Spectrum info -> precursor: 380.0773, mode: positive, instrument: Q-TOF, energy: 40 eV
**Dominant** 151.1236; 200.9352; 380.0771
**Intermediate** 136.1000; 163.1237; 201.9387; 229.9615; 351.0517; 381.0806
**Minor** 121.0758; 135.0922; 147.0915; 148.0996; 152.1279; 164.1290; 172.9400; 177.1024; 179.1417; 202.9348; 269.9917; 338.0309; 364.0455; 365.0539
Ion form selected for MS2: [M+H]+. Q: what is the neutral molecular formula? C17H19BrFN3O. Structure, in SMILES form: CC(C)c1nc2c(n1C)CCN(C(=O)c1cc(Br)ccc1F)C2.
